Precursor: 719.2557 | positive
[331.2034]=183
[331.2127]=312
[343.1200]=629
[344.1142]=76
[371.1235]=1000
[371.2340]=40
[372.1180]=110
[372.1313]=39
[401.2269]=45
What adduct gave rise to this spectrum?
[2M+Na]+
Formula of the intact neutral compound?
C18H16N6O2
Total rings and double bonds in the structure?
14
Report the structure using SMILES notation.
c1(-c2ccc(C(=O)NC3CCN(c4ccccc4)C3=O)cc2)nnn[nH]1
Instrument:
Bruker timsTOF Pro 2
Which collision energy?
stepped 20/40/60 eV
Collision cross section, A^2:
270.1
